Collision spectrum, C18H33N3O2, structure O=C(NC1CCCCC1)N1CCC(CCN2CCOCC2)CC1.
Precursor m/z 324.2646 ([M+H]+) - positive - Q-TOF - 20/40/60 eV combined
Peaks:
SMALL PEAKS [up to 5%] at m/z 100.076 [C5H10NO+].
MID-SIZE PEAKS [5 to 30%] at m/z 225.161 [C12H21N2O2+]; 199.181 [C11H23N2O+].
BIG PEAKS [over 30%] at m/z 112.113 [C7H14N+]; 324.265 [C18H34N3O2+].
